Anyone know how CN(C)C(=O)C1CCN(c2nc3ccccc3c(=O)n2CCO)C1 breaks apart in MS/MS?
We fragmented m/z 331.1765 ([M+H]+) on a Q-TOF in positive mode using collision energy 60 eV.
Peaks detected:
peaks <- data.frame(mzs = c(146.025, 90.035, 189.067, 145.040, 118.029),
  intensities = c(100, 27, 7, 4, 3))
Ion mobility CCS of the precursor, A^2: 174.9
